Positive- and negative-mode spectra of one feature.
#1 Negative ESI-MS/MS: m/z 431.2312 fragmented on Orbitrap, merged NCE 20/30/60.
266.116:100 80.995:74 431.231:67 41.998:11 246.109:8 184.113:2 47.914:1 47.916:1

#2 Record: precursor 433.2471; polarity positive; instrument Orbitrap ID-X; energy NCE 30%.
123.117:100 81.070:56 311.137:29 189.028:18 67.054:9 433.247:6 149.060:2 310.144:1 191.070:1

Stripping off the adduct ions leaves 432.2385 from 431.2312 as [M-H]-, 432.2398 from 433.2471 as [M+H]+.
1. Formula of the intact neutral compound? C22H32F4N2O2
2. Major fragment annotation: from the [M-H]- precursor, 41.998 CNO-
3. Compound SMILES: CC(NC(=O)C(F)(F)C(F)(F)C(=O)NC(C)C1CC2CCC1C2)C1CC2CCC1C2
4. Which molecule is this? N,N'-bis[1-(bicyclo[2.2.1]hept-2-yl)ethyl]-2,2,3,3-tetrafluorobutanediamide
